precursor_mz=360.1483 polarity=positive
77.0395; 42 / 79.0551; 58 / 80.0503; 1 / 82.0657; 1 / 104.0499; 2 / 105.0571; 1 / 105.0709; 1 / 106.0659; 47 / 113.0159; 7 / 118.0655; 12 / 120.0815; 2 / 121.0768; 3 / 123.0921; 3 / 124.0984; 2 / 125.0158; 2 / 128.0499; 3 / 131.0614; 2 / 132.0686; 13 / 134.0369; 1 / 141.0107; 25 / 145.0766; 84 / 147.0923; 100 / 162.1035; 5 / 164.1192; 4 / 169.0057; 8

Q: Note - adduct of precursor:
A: [M+H]+
Q: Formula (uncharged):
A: C19H22ClN3O2
Q: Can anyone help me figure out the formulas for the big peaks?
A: 169.0057 C8H6ClO2+, 147.0923 C9H11N2+, 145.0766 C9H9N2+, 141.0107 C7H6ClO+, 132.0686 C8H8N2+, 118.0655 C8H8N+, 106.0659 C7H8N+, 77.0395 C6H5+
Q: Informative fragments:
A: 77.0395 = phenyl
Q: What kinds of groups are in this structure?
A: amide, benzene ring, pyrimidine, aryl chloride
Q: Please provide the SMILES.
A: n1c(C)ncc2c1CCCC2NC(=O)Cc1cccc(Cl)c1OCC
Q: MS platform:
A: Bruker timsTOF Pro 2
Q: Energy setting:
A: 60 eV
Q: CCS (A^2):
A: 178.6
